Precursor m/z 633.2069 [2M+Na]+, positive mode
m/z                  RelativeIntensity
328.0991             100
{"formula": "C16H19NO3S", "instrument": "Bruker timsTOF Pro 2", "collision_energy": "60 eV", "ccs": "288.2"}
